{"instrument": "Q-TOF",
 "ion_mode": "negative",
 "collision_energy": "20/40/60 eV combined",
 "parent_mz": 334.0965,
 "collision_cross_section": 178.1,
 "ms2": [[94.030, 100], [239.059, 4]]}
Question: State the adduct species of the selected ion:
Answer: [M-H]-
Question: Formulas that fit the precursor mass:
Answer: C16H18ClN3O3 (+0.3 ppm), C14H20ClF2N3S (+1.0 ppm), C9H18ClN9OS (-1.7 ppm), C12H22ClN5S2 (+9.7 ppm); 73 CHNOPSFCl formulas within 10 ppm
Question: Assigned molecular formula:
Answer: C16H18ClN3O3
Question: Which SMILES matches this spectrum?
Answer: COC1CC(COc2cccnc2)N(C(=O)c2cc(Cl)c[nH]2)C1
